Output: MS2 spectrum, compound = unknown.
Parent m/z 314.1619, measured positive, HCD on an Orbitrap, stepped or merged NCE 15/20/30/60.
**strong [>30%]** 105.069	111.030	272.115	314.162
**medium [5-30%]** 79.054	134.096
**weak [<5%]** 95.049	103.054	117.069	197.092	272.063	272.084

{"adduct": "[M+H]+", "formula": "C16H19N5O2", "smiles": "CC(C)n1ncnc1N1C(=O)CN(CCc2ccccc2)C1=O"}
